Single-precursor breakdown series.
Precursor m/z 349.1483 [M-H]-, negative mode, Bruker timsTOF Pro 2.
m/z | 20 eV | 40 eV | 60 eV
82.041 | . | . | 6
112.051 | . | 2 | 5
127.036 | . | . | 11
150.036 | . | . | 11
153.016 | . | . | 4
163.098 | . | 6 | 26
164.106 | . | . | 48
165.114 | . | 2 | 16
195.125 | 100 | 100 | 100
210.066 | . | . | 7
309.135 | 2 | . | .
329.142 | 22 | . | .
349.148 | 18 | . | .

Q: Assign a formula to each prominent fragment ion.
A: 329.142 C17H18FN4O2-, 195.125 C9H15N4O-, 165.114 C8H13N4-, 163.098 C8H11N4-, 150.036 C8H5FNO-, 127.036 C7H5F2-
Q: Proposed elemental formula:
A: C17H20F2N4O2
Q: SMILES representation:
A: COCc1n[nH]c(C2CCCCN2C(=O)Cc2c(F)cccc2F)n1
Q: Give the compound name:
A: 2-(2,6-difluorophenyl)-1-{2-[3-(methoxymethyl)-1H-1,2,4-triazol-5-yl]piperidin-1-yl}ethan-1-one
